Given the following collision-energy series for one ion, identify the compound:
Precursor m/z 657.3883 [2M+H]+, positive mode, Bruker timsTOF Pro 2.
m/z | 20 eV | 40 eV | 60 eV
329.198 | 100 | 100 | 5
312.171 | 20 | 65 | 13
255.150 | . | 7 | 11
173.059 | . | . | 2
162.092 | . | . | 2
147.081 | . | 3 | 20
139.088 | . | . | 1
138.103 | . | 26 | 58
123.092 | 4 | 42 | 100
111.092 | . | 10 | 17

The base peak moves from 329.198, C18H25N4O2+, at the lowest energy to 123.092, C7H11N2+, at the highest.
FRAGMENTS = 329.198 C18H25N4O2+, 312.171 C18H22N3O2+, 147.081 C10H11O+, 138.103 C7H12N3+, 123.092 C7H11N2+, 111.092 C6H11N2+
FORMULA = C18H24N4O2
SMILES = C1CC(N)(C(=O)NCc2c(C)nn(C)c2C)c2cccc(OC)c21
